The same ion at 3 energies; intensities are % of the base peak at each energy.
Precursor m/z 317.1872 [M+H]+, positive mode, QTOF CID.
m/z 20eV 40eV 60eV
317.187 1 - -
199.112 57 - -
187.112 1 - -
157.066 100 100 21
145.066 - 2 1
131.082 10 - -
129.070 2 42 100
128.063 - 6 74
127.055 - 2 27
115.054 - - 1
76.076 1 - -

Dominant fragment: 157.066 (C11H9O+) at low energy, 129.070 (C10H9+) at high energy.
- What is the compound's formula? C18H24N2O3
- Compound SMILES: CC(O)CNC(=O)NCc1c(OC(C)C)ccc2ccccc12
- Identified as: 3-[(2R)-2-hydroxypropyl]-1-{[2-(propan-2-yloxy)naphthalen-1-yl]methyl}urea
